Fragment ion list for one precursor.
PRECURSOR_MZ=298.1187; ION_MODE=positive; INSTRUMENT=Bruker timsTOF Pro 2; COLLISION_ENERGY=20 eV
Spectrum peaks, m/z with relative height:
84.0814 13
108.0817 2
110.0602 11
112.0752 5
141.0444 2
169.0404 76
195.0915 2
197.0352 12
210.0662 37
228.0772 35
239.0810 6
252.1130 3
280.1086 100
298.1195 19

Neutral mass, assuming [M+H]+: 298.1187 - 1.0073 = 297.1114 Da.
Elemental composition C16H15N3O3 (+0.3 ppm, RDBE 11), picked from 34 formulas within 10 ppm.
Formulas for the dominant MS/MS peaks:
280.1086 C16H14N3O2+, loss of water (H2O)
228.0772 C12H10N3O2+, loss of C4H6O
210.0662 C12H8N3O+, loss of C4H8O2
197.0352 C11H5N2O2+, loss of C5H11NO
169.0404 C10H5N2O+, loss of C6H11NO2
110.0602 C6H8NO+, loss of C10H8N2O2
84.0814 C5H10N+, loss of C11H6N2O3
Putative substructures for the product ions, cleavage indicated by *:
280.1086 *C1CC(N(C)C(=O)c2cc(-c3cccc(C#N)c3)no2)C1
228.0772 *N(C)C(=O)c1cc(-c2cccc(C#N)c2)no1
197.0352 *C(=O)c1cc(-c2cccc(C#N)c2)no1
169.0404 *c1cc(-c2cccc(C#N)c2)no1
In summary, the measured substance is CN(C(=O)c1cc(-c2cccc(C#N)c2)no1)C1CC(O)C1, of composition C16H15N3O3.
